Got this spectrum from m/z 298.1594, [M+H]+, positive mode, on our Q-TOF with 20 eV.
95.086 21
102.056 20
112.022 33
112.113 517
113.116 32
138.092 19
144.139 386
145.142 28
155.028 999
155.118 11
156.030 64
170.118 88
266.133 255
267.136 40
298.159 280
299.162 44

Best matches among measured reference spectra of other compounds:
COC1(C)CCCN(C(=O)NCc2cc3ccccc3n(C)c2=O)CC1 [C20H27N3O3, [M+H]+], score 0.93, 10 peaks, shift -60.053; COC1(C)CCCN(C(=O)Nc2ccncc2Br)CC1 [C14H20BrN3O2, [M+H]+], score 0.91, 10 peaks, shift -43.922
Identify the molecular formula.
C14H23N3O2S
Structure, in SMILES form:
COC1(C)CCCN(C(=O)NCCc2nccs2)CC1
